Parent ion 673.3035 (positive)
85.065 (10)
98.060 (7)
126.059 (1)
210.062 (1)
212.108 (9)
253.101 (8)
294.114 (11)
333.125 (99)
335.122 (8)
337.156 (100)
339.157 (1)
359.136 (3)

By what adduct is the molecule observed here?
[2M+H]+
Which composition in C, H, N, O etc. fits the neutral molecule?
C17H21FN2O4
SMILES:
CN1CC(C(=O)Nc2cc(F)ccc2OCC2CCCO2)CC1=O
Instrument:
Bruker timsTOF Pro 2
Collision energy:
stepped 20/40/60 eV
Collision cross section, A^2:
245.2
